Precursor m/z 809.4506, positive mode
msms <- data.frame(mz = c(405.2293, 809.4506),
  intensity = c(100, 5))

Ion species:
[2M+H]+
Which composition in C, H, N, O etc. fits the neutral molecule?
C24H28N4O2
Which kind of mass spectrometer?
Bruker timsTOF Pro 2
Energy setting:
20 eV
CCS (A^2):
287.6
